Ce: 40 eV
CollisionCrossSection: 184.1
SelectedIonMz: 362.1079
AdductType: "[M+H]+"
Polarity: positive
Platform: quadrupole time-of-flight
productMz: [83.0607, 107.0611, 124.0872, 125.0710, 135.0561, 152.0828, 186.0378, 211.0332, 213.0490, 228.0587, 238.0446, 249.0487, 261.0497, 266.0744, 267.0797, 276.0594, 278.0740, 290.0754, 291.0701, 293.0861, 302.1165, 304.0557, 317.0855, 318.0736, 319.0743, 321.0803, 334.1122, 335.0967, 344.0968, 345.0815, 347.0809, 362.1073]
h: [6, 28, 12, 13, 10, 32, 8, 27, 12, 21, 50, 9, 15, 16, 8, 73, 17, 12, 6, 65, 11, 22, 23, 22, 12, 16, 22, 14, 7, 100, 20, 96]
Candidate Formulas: C14H10F3N9 (-1.4 ppm), C19H15N5OS (+2.5 ppm), C18H19NO5S (+6.2 ppm); 96 CHNOPSFCl formulas within 10 ppm
Formula: C19H15N5OS
Fragments: 347.0809 C18H13N5OS+, 345.0815 C19H13N4OS+, 334.1122 C18H16N5S+, 238.0446 C13H8N3S+, 228.0587 C12H10N3S+, 211.0332 C12H7N2S+, 152.0828 C7H10N3O+, 107.0611 C6H7N2+
Rdbe: 15
Smiles: Cc1nc(O)c2c(n1)CN(c1ncnc3scc(-c4ccccc4)c13)C2
